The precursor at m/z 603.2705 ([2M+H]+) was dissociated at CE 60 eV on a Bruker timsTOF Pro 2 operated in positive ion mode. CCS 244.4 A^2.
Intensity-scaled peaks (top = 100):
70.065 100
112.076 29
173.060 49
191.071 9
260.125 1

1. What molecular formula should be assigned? C17H19NO4
2. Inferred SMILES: CC(=O)N1CCC(OC(=O)c2cc3cc(C)c(C)cc3o2)C1
